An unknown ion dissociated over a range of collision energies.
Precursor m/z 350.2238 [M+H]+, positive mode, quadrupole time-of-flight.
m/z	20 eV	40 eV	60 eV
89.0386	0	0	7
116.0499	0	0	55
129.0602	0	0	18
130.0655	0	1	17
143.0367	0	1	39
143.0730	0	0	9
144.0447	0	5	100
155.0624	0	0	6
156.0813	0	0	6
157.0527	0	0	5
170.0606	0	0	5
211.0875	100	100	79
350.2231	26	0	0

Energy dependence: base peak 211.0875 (C13H11N2O+) at low CE -> 144.0447 (C9H6NO+) at high CE.
Fragments	211.0875 C13H11N2O+; 144.0447 C9H6NO+; 143.0367 C9H5NO+; 130.0655 C9H8N+; 116.0499 C8H6N+
Formula	C22H27N3O
Smiles	N#CCCCn1cc(C(=O)N(C2CCCCC2)C2CC2)c2ccccc21
